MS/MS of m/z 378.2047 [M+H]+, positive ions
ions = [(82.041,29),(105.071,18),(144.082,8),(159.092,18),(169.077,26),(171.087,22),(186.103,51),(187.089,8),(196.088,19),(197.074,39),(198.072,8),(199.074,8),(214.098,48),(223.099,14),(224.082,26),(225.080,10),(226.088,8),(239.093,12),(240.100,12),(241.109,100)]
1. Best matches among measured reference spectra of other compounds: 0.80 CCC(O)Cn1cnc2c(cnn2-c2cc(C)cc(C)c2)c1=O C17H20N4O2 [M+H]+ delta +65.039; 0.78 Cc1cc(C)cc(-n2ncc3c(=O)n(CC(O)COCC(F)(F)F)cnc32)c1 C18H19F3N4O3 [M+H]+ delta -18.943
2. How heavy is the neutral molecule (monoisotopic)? 377.1964
3. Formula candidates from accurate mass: C20H23N7O (+2.7 ppm), C14H30F3N3O3S (+3.8 ppm), C15H31F3NO4P (+8.3 ppm); 53 CHNOPSFCl formulas within 10 ppm
4. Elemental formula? C20H23N7O
5. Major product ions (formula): 241.109 C13H13N4O+, 224.082 C13H10N3O+, 223.099 C13H11N4+, 105.071 C8H9+, 82.041 C3H4N3+
6. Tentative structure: Cc1cc(C)cc(-n2ncc3c(=O)n(Cc4ncnn4C(C)(C)C)cnc32)c1
7. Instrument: Bruker timsTOF Pro 2
8. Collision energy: 60 eV
9. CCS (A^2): 199.5
